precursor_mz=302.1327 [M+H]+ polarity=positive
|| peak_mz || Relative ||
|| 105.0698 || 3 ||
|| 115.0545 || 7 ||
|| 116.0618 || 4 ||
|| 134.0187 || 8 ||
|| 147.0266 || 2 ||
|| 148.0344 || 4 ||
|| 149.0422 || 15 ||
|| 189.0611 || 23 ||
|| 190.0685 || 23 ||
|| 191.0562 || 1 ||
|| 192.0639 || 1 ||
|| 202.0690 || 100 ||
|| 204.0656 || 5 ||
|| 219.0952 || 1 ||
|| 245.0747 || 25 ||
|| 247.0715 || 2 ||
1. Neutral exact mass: 301.1249
2. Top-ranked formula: C16H19N3OS
3. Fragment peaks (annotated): 245.0747 C13H13N2OS+, 202.0690 C12H12NS+, 190.0685 C11H12NS+, 189.0611 C11H11NS+
4. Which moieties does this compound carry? urea, benzene ring, thiazole
5. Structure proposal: Cc1sc(CCNC(=O)NC2CC2)nc1-c1ccccc1
6. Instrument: Bruker timsTOF Pro 2
7. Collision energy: 40 eV
8. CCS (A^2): 173.0
